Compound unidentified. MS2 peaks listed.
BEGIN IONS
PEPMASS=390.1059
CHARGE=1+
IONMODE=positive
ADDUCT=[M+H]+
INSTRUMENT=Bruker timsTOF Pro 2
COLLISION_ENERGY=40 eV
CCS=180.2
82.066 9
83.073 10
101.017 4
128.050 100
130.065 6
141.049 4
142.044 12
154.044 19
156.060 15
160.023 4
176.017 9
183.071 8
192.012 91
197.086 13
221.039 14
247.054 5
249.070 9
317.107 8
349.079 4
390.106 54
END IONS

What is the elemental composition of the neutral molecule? C17H19N5O2S2
2D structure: Cc1nsc(N2CCCN(S(=O)(=O)c3cccc4cccnc34)CC2)n1
What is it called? 8-{[4-(3-methyl-1,2,4-thiadiazol-5-yl)-1,4-diazepan-1-yl]sulfonyl}quinoline
